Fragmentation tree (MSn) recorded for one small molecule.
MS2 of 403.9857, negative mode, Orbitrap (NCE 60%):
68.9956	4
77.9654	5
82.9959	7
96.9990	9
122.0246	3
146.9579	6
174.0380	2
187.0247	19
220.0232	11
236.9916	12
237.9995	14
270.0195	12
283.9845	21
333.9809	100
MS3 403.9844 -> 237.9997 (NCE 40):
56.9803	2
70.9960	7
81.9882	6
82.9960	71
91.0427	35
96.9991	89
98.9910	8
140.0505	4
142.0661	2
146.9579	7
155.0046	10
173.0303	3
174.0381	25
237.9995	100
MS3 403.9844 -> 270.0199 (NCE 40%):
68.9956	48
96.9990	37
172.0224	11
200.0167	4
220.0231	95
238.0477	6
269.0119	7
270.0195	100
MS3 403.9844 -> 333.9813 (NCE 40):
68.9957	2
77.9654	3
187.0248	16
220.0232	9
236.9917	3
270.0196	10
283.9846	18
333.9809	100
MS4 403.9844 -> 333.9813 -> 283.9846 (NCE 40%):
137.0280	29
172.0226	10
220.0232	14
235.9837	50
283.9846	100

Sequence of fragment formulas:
C13H8F6NO3S2- -(C3F6O)-> C10H8NO2S2-
{"adduct": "[M-H]-", "formula": "C13H9F6NO3S2", "smiles": "O=S(=O)(Nc1ccc(C(O)(C(F)(F)F)C(F)(F)F)cc1)c1cccs1"}
